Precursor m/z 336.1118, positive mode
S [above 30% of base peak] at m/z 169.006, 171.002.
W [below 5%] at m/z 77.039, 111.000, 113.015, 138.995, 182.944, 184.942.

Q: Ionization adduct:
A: [M+H]+
Q: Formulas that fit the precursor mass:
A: C9H17F4N5O2S (+1.8 ppm), C16H18ClN3O3 (+2.5 ppm), C13H22Cl2F3NO (+4.4 ppm); 74 CHNOPSFCl formulas within 10 ppm
Q: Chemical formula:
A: C16H18ClN3O3
Q: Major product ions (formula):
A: 169.006 C8H6ClO2+, 77.039 C6H5+
Q: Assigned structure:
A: Cc1noc(C2CCCN(Cc3cc(Cl)c4c(c3)OCO4)C2)n1
Q: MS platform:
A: Bruker timsTOF Pro 2
Q: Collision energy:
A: 40 eV
Q: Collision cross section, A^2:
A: 183.1
